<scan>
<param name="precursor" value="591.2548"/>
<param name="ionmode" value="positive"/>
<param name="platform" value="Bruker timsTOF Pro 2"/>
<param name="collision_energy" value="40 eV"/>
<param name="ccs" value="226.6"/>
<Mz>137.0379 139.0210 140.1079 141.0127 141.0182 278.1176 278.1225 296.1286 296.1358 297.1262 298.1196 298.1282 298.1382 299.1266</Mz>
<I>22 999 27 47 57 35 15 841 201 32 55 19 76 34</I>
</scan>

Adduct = [2M+H]+
Neutral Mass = 295.1242
Formula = C15H21NO3S
Precursor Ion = C30H43N2O6S2+
Smiles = CCc1ccsc1C(=O)N1CCCC(CCC(=O)O)C1
